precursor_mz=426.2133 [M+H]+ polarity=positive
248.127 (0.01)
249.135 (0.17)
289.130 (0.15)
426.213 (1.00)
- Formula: C22H27N5O4
- Ion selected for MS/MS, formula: C22H28N5O4+
- Which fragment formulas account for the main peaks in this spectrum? 289.130 C14H17N4O3+, 249.135 C12H17N4O2+
- Write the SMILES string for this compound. CCOc1ccc(NC(=O)Cn2c(N3CCOCC3)nc3cc(C)n(C)c3c2=O)cc1
- What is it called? 2-[5,6-DIMETHYL-2-(MORPHOLIN-4-YL)-4-OXO-3H,4H,5H-PYRROLO[3,2-D]PYRIMIDIN-3-YL]-N-(4-ETHOXYPHENYL)ACETAMIDE
- Which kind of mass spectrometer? Orbitrap ID-X
- Collision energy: NCE 20
